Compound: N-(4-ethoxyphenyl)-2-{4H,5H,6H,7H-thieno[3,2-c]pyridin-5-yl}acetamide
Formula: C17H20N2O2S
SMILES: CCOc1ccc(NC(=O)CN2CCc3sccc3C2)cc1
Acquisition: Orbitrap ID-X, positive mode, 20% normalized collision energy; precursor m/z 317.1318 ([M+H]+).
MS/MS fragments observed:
No.	Product m/z	I(rel)
1	123.0261	8
2	150.0912	16
3	152.0527	100
4	207.1127	77
5	317.1317	61
